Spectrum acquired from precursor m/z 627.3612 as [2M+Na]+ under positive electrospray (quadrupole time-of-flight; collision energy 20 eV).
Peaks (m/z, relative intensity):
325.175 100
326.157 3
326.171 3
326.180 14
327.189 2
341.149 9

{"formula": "C15H22N6O"}
